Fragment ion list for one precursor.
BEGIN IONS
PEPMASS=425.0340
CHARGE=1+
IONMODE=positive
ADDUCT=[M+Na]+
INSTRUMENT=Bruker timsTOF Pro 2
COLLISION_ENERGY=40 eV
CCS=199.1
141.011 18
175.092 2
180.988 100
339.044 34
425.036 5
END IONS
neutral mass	402.0441
precursor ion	C19H15ClN2NaO4S+
formula	C19H15ClN2O4S
rdbe	13
smiles	CCOC(=O)c1c(C)oc2ncn(Cc3sc4ccccc4c3Cl)c(=O)c12
name	ethyl 3-[(3-chloro-1-benzothiophen-2-yl)methyl]-6-methyl-4-oxo-3H,4H-furo[2,3-d]pyrimidine-5-carboxylate
